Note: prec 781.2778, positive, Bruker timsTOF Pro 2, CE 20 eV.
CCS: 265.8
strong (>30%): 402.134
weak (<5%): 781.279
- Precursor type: [2M+Na]+
- Computed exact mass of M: 379.1445
- What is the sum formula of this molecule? C20H18FN5O2
- Which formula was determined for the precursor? C40H36F2N10NaO4+
